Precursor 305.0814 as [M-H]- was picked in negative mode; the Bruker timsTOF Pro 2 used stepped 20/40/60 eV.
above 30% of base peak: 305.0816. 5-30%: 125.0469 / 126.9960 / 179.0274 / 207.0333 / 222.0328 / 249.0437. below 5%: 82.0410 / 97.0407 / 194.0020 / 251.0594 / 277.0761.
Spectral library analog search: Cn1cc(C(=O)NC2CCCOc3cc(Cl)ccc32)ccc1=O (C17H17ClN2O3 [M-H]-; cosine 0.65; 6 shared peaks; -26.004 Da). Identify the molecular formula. C14H15ClN4O2. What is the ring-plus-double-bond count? 9. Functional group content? amide, benzene ring, aryl chloride. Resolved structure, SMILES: O=C(Cn1ccnn1)NC1CCCOc2c(Cl)cccc21.
